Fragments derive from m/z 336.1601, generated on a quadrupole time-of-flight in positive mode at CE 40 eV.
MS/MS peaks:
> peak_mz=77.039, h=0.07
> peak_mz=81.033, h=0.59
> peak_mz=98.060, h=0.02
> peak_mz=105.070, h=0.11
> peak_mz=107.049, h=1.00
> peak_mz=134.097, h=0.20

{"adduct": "[M+H]+", "formula": "C21H21NO3", "fragments": "134.097 C9H12N+; 107.049 C7H7O+; 105.070 C8H9+; 81.033 C5H5O+; 77.039 C6H5+", "groups": "amide; phenol; benzene ring; furan", "smiles": "c1(C)ccc(CC(=O)N(Cc2ccc(O)cc2)Cc2ccco2)cc1"}
